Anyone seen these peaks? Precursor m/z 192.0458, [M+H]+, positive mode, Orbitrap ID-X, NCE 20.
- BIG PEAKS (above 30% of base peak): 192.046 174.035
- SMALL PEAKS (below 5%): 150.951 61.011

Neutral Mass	191.0383
Formula	C10H6FNO2
Fragments	174.035 C10H5FNO+
Neutral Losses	H2O (water) to 174.035
Groups	carboxylic acid; benzene ring; pyridine; aryl fluoride
Smiles	O=C(O)c1cc(F)cc2cccnc12
Name	6-Fluoroquinoline-8-carboxylic acid
